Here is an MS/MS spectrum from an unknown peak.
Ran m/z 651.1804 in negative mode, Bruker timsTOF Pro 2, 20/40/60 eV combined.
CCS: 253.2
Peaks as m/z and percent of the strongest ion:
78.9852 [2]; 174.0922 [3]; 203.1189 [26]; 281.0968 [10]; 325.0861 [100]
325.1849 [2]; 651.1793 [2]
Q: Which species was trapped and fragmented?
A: [2M-H]-
Q: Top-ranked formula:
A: C14H18N2O5S
Q: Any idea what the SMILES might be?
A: CS(=O)(=O)N1CCC(NC(=O)c2ccc(C(=O)O)cc2)CC1
